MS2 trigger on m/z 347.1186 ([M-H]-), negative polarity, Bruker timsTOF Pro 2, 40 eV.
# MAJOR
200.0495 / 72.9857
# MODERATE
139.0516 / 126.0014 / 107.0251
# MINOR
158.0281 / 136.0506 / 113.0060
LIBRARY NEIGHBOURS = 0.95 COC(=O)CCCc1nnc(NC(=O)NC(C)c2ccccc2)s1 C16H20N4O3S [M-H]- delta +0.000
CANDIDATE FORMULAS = C16H20N4O3S (+0.8 ppm), C14H22F5O2P (-5.4 ppm), C13H22Cl2N6O (+7.6 ppm); 85 CHNOPSFCl formulas within 10 ppm
FORMULA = C16H20N4O3S
PRECURSOR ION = C16H19N4O3S-
FRAGMENTS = 200.0495 C7H10N3O2S-
SMILES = COC(=O)CCCc1nnc(NC(=O)NCc2ccc(C)cc2)s1
